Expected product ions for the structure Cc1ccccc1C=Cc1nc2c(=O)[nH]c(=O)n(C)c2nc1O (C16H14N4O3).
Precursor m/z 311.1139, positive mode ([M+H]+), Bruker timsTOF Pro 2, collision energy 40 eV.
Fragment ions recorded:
117.071 ... 14; 129.070 ... 37; 144.081 ... 54; 156.081 ... 12; 184.077 ... 13; 211.087 ... 36; 212.119 ... 30; 224.081 ... 13; 225.090 ... 26; 240.114 ... 100
283.119 ... 25; 311.114 ... 21
